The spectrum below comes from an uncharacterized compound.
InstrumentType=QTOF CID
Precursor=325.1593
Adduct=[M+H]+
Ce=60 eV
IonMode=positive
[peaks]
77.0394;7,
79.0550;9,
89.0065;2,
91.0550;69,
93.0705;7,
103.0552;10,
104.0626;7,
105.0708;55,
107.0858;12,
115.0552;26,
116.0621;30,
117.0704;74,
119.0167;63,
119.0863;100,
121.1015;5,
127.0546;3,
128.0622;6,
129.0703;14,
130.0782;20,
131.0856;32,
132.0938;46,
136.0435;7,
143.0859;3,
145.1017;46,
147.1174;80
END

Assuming [M+H]+, what neutral mass results? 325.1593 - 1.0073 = 324.1520 Da.
My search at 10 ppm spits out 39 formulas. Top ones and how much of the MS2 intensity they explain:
C16H22ClFN4 +1.0 ppm, 100%
C14H18F2N6O +3.1 ppm, 100%
C16H24N2O3S +3.9 ppm, 100%
C17H17FN6 +6.6 ppm, 100%
Fragments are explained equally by C16H24N2O3S and C17H17FN6; identified formula C16H24N2O3S (+3.9 ppm, RDBE 6).
My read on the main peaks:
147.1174 C11H15+, loss of C5H10N2O3S
119.0863 C9H11+, loss of C7H14N2O3S
119.0167 C4H7O2S+, loss of C12H18N2O
117.0704 C9H9+, loss of C7H16N2O3S
91.0550 C7H7+, loss of C9H18N2O3S; benzyl/tropylium
Portions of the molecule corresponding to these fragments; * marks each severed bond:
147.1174 *CCc1c(C)cc(C)cc1C
119.0863 *c1c(C)cc(C)cc1C
119.0167 *CC1CS(=O)(=O)C1
117.0704 *c1c(C)cc(C)cc1C
Best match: Cc1cc(C)c(CCNC(=O)NCC2CS(=O)(=O)C2)c(C)c1 [C16H24N2O3S]
